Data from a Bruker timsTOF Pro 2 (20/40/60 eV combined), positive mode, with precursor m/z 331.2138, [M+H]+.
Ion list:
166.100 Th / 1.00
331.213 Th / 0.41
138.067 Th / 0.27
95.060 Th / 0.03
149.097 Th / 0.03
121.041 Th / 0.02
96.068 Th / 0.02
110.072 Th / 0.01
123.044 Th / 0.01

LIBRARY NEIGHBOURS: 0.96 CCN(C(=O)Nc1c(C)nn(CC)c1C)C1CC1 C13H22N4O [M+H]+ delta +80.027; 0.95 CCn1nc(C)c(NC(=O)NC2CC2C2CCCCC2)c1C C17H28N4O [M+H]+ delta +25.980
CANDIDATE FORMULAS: C18H26N4O2 (+2.9 ppm), C18H34OS2 (+4.3 ppm), C17H30O6 (+6.9 ppm), C15H30N4O2S (-7.3 ppm), C13H24F2N8 (-8.1 ppm); 19 CHNOPSFCl formulas within 10 ppm
FORMULA: C18H26N4O2
FRAGMENTS: 138.067 C6H8N3O+; 95.060 C5H7N2+
SMILES: CCn1nc(C)c(NC(=O)N2CCC(C)CC2c2ccco2)c1C
